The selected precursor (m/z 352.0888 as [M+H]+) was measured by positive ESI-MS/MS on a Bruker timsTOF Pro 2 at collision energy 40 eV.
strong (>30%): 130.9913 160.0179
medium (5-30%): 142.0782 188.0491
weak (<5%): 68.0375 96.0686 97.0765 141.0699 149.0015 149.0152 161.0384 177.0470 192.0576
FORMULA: C16H18ClN3O2S
SMILES: CCn1nccc1S(=O)(=O)N1CC=C(c2ccccc2Cl)CC1
